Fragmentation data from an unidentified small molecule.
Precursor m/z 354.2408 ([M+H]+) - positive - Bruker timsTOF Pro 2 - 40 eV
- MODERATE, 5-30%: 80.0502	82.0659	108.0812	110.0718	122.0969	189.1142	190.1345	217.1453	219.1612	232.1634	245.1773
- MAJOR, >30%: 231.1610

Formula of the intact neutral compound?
C19H27N7
Can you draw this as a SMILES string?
c1c(CN2CC(c3nc(C4CC4)n[nH]3)C(C3CC3)C2)nnn1C1CCC1
